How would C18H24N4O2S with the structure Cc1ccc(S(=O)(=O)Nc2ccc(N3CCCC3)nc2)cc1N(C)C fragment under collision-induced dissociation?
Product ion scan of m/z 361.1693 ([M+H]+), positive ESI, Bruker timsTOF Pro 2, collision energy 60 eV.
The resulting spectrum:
m/z, Relative intensity, assignment
136.100, 100, C8H12N2+
135.092, 29, C8H11N2+
108.068, 25, C6H8N2+
134.072, 25, C7H8N3+
163.111, 24, 
107.061, 21, C6H7N2+
80.050, 8, C5H6N+
162.103, 7, C9H12N3+
94.053, 6, C5H6N2+
121.077, 6, C7H9N2+
108.056, 5, C5H6N3+
121.063, 5, 
93.045, 4, C5H5N2+
81.057, 4, 
95.060, 3, C5H7N2+
148.087, 3, C8H10N3+
120.056, 3, C6H6N3+
120.081, 2, C8H10N+
Collision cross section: 194.7
